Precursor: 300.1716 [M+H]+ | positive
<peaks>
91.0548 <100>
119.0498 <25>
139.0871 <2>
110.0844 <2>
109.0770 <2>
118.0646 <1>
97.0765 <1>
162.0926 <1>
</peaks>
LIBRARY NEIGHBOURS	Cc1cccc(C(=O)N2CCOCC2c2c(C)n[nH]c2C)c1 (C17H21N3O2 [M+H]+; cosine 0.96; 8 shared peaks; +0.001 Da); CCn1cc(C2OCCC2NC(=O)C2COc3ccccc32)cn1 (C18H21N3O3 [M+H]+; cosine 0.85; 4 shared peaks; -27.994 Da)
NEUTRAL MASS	299.1634
FORMULA	C17H21N3O2
FRAGMENTS	119.0498 C8H7O+; 91.0548 C7H7+
SMILES	Cc1n[nH]c(C)c1C1COCCN1C(=O)c1ccccc1C
NAME	3-(3,5-dimethyl-1H-pyrazol-4-yl)-4-(2-methylbenzoyl)morpholine
INSTRUMENT	Bruker timsTOF Pro 2
COLLISION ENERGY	60 eV
CCS	172.8
